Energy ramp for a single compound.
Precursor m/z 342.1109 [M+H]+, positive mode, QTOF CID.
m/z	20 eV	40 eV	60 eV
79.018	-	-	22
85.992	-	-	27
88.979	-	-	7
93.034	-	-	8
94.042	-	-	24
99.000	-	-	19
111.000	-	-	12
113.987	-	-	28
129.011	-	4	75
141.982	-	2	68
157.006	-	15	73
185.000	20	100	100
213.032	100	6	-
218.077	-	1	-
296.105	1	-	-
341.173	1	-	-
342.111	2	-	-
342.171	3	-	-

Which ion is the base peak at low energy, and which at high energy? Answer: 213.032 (C10H10ClO3+) and 185.000 (C8H6ClO3+), respectively.
Fragments: 213.032 C10H10ClO3+, 185.000 C8H6ClO3+, 157.006 C7H6ClO2+, 129.011 C6H6ClO+, 111.000 C6H4Cl+, 79.018 C5H3O+
Formula: C16H20ClNO5
Smiles: N1(C(=O)c2cc(Cl)c(OCC)c(OC)c2)CCCCC1C(=O)O
Name: 1-(3-chloro-4-ethoxy-5-methoxybenzoyl)piperidine-2-carboxylic acid
